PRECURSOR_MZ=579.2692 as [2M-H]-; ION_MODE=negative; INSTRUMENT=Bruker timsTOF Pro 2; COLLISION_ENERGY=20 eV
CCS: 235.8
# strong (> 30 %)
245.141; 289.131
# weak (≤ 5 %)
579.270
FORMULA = C14H18N4O3
SMILES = O=C(O)c1cn(C2CCN(C(=O)C3CC=CCC3)C2)nn1
